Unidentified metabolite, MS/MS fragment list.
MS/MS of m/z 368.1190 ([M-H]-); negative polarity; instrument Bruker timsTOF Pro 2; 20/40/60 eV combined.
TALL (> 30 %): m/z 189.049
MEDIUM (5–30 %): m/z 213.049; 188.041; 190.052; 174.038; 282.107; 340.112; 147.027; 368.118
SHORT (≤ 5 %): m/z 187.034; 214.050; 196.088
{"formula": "C18H19N5O2S", "smiles": "Cc1ccc(-c2csc(NC(=O)c3cn(CC4(C)COC4)nn3)n2)cc1"}
